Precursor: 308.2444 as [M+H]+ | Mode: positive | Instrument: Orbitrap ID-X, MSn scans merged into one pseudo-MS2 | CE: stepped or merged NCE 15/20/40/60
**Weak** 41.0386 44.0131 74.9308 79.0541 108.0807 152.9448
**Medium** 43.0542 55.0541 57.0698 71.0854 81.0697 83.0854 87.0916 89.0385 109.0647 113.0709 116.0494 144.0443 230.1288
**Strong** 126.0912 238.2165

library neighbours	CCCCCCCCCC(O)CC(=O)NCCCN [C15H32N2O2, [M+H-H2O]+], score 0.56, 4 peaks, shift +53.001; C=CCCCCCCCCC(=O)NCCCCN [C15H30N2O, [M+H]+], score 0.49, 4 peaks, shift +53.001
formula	C16H29N5O
fragments	238.2165 C15H28NO+, 126.0912 C7H12NO+, 81.0697 C6H9+
rdbe	5
smiles	CC(C)CCCC(C)NC(=O)C1(n2cnnn2)CCCCC1
name	N-(6-methylheptan-2-yl)-1-(1H-tetrazol-1-yl)cyclohexanecarboxamide
